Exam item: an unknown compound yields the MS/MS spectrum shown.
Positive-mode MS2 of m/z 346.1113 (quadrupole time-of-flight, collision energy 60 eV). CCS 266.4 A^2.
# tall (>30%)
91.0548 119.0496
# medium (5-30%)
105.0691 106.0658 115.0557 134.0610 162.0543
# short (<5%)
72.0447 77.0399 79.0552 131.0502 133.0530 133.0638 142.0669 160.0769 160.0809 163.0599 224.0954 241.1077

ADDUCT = [M+H]+
FORMULA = C18H19NO4S
SMILES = C1(c2ccc(S(=O)(=O)NCC(C(=O)O)c3ccccc3)cc2)CC1
